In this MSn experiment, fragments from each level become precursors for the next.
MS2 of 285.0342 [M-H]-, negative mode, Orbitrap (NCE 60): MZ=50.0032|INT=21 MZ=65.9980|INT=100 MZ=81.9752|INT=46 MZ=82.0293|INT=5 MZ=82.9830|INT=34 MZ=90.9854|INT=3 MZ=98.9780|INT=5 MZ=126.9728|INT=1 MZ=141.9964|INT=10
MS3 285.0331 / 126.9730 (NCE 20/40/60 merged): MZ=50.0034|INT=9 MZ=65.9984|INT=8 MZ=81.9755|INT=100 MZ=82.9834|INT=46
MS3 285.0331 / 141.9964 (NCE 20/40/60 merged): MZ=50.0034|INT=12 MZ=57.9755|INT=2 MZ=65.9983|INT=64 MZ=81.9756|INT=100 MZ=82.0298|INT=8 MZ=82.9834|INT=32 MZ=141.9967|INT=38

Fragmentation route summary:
C14H9N2O3S-, minus C10H8NO gives C4HNO2S-
C14H9N2O3S-, minus C9H5NO gives C5H4NO2S-
MolecularFormula: C14H10N2O3S
Which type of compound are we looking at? Organoheterocyclic compounds > Indoles and derivatives > Indolecarboxylic acids and derivatives
Please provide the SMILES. COC(=O)c1csc(C(=O)c2c[nH]c3ccccc23)n1
